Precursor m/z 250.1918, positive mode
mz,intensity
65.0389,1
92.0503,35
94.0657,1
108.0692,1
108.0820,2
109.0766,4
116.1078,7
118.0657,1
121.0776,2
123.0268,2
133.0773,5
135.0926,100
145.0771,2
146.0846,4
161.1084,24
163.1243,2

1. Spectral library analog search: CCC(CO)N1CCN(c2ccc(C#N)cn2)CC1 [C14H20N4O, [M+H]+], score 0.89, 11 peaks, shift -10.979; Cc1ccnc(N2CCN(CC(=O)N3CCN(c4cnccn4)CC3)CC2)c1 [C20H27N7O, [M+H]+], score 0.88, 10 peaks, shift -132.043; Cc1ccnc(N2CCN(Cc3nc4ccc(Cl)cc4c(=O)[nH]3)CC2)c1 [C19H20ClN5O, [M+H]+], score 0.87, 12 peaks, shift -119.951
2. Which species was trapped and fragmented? [M+H]+
3. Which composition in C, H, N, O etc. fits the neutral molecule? C14H23N3O
4. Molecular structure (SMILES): CCC(CO)N1CCN(c2cccc(C)n2)CC1
5. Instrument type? Bruker timsTOF Pro 2
6. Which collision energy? 40 eV
7. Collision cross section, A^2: 159.9
